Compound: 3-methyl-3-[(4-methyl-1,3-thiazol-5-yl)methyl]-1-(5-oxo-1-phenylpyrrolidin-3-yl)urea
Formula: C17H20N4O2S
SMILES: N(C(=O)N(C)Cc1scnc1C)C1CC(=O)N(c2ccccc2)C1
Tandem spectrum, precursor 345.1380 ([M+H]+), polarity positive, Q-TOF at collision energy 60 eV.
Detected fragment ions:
77.039 (35%), 100.022 (28%), 104.050 (60%), 112.022 (48%), 115.055 (27%), 117.058 (86%), 132.081 (100%), 160.076 (78%)
Collision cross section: 172.2
